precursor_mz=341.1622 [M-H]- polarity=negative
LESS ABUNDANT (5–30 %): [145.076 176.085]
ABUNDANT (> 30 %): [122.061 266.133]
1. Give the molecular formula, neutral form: C18H22N4O3
2. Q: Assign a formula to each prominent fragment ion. 176.085 C9H10N3O-, 145.076 C9H9N2-, 122.061 C7H8NO-
3. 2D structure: Cc1ccc(O)c(NC(=O)C2CCC(=O)N(C)C2c2cnn(C)c2)c1
4. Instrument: Bruker timsTOF Pro 2
5. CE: 40 eV
6. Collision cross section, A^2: 203.7
